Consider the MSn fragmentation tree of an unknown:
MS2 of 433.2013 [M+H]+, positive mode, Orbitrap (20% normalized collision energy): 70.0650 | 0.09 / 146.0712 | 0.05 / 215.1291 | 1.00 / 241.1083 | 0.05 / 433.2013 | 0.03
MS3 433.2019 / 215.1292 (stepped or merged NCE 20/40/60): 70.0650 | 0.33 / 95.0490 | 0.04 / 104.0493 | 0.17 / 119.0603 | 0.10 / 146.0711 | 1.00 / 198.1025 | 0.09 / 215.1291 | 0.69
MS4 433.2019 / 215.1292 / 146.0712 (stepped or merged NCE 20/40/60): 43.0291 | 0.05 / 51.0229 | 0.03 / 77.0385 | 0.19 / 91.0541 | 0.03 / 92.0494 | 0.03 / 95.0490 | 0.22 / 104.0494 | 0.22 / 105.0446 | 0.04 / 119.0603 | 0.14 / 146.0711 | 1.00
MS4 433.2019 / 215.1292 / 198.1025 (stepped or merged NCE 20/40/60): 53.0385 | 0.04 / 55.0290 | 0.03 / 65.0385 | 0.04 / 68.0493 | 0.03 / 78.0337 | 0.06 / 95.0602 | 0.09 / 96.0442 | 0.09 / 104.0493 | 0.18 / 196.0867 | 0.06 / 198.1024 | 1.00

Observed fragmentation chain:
C20H29N6O3S+, minus C8H14N2O3S gives C12H15N4+, minus C4H7N gives C8H8N3+
C20H29N6O3S+, minus C8H14N2O3S gives C12H15N4+, minus H3N gives C12H12N3+
- Provide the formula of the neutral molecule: C20H28N6O3S
- SMILES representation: CCS(=O)(=O)N1CCC(NC(=O)N2CCCC2c2nc(-c3ccccc3)n[nH]2)CC1
